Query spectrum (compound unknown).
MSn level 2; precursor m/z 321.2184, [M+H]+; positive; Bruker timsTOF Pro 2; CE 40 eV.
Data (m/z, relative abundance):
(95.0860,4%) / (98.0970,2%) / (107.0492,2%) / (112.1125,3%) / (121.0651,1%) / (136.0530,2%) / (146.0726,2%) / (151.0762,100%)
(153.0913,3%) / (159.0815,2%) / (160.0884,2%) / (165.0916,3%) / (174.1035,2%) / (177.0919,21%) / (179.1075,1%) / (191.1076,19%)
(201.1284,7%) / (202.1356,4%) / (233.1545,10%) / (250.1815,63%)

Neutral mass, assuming [M+H]+: 321.2184 - 1.0073 = 320.2111 Da.
At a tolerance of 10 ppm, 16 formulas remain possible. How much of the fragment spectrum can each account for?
C11H28N8OS +1.4 ppm, 89%
C18H28N2O3 +3.5 ppm, 99%
C13H29ClN6O +6.2 ppm, 94%
C12H29N6O2P +6.8 ppm, 37%
C11H25FN8O2 +8.3 ppm, 47%
C18H28N2O3 explains the most fragment signal, so it is taken as the formula (+3.5 ppm, 6 rings plus double bonds).
Explained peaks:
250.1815 C15H24NO2+, loss of C3H5NO
233.1545 C15H21O2+, loss of C3H8N2O
202.1356 C14H18O+, loss of C4H11N2O2
201.1284 C14H17O+, loss of C4H12N2O2
191.1076 C12H15O2+, loss of C6H14N2O
177.0919 C11H13O2+, loss of C7H16N2O
151.0762 C9H11O2+, loss of C9H18N2O
112.1125 C7H14N+, loss of C11H15NO3
95.0860 C7H11+, loss of C11H18N2O3
Fragment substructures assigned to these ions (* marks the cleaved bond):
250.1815 *N1CCCCC1CCc1ccc(OC)c(OC)c1
233.1545 *CCCCC(*)CCc1ccc(OC)c(OC)c1
191.1076 *CC(*)CCc1ccc(OC)c(OC)c1
177.0919 *C(*)CCc1ccc(OC)c(OC)c1
Structure: COc1ccc(CCC2CCCCN2C(=O)C(C)N)cc1OC (C18H28N2O3).
Record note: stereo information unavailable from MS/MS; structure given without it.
